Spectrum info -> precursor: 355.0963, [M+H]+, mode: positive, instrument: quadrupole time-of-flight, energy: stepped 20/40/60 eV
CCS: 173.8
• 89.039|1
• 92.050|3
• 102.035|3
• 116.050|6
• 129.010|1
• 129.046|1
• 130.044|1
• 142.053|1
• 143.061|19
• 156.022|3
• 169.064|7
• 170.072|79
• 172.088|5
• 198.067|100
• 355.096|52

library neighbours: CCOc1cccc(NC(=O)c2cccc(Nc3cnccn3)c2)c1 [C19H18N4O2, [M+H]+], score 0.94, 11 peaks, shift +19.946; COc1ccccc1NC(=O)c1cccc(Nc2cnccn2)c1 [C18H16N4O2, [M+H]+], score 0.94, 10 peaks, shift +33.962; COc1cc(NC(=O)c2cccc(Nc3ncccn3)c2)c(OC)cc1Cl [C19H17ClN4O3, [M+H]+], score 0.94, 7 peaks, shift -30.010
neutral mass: 354.0884
formula: C18H15ClN4O2
fragments: 198.067 C11H8N3O+, 102.035 C7H4N+, 92.050 C6H6N+
smiles: COc1cc(NC(=O)c2cccc(Nc3cnccn3)c2)ccc1Cl
